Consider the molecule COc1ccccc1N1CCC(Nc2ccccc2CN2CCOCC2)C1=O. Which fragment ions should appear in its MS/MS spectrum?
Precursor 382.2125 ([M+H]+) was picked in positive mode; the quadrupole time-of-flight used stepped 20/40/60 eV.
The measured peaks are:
{"Mz": [91.056, 115.055, 117.060, 120.045, 121.053, 132.082, 136.077, 144.082, 150.092, 160.077, 267.150, 295.146, 382.214],
 "I": [3, 2, 7, 5, 9, 19, 26, 14, 3, 4, 3, 100, 9],
 "label": ["C7H7+", "C9H7+", "C8H7N+", "C7H6NO+", "C7H7NO+", "C9H10N+", "C8H10NO+", "C10H10N+", "C9H12NO+", "C10H10NO+", "C17H19N2O+", "C18H19N2O2+", "C22H28N3O3+"]}
Collision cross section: 188.6
